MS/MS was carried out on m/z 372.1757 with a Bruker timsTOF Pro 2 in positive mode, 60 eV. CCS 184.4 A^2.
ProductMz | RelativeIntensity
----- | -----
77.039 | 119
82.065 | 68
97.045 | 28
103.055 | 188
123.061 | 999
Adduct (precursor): [M+H]+. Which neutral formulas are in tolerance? C17H26FN3O3S (+1.4 ppm), C12H30ClN7S2 (-2.3 ppm), C10H27ClN9O2P (-8.0 ppm); 67 CHNOPSFCl formulas within 10 ppm. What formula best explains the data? C17H26FN3O3S. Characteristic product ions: 77.039 = phenyl. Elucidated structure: CCN(C)S(=O)(=O)N1CCC(C(=O)NCc2ccc(C)c(F)c2)CC1.
